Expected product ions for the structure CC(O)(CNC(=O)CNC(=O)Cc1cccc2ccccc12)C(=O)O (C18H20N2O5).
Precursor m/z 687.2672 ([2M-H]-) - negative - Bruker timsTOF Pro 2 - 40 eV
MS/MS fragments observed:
faint [below 5%]: 155.0459. moderate [5-30%]: 175.0714. intense [above 30% of base peak]: 343.1313.
